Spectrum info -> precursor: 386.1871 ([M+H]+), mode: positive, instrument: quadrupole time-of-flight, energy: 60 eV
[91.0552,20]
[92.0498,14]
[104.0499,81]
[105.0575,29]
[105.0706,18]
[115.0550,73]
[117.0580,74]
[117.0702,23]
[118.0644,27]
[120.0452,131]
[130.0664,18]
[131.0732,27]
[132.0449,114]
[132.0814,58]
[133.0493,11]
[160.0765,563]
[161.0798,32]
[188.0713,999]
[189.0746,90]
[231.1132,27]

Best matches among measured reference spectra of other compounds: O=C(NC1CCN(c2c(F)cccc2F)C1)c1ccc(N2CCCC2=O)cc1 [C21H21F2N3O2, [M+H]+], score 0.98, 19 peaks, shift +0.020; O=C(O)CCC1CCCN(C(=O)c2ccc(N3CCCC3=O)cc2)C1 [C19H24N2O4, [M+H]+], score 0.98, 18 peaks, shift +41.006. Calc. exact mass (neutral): 385.1790. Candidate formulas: C24H23N3O2 (+2.1 ppm), C15H30Cl2FN5O (-3.4 ppm), C11H25ClF5N7 (+4.7 ppm), C21H27N3O2S (-6.7 ppm); 75 CHNOPSFCl formulas within 10 ppm. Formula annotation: C24H23N3O2. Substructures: amide, lactam, benzene ring. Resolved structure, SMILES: O=C1CCCN1c1ccc(C(=O)N2CCn3cccc3C2c2ccccc2)cc1. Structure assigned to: 1-(4-{1-phenyl-1H,2H,3H,4H-pyrrolo[1,2-a]pyrazine-2-carbonyl}phenyl)pyrrolidin-2-one.
